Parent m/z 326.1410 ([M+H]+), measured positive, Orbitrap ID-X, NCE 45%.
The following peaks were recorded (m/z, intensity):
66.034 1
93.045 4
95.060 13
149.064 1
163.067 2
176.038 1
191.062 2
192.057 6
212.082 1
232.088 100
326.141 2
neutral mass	325.1339
precursor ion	C17H17FN5O+
fragments	232.088 C12H11FN3O+; 95.060 C5H7N2+; 93.045 C5H5N2+
formula	C17H16FN5O
rdbe	12
groups	amide, benzene ring, pyrazole, pyrimidine, aryl fluoride
smiles	Cc1cc(C(=O)Nc2ccc(-n3nc(C)cc3C)c(F)c2)ncn1
